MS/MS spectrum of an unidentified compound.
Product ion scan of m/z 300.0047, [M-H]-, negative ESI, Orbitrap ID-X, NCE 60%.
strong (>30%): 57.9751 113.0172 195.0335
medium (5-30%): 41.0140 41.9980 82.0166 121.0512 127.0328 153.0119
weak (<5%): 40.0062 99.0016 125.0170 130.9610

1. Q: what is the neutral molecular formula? C9H11N5OS3
2. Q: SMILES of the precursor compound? CSc1nnc(NC(=O)CSc2nccn2C)s1
3. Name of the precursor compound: 2-[(1-methyl-1H-imidazol-2-yl)sulfanyl]-N-[5-(methylsulfanyl)-1,3,4-thiadiazol-2-yl]acetamide
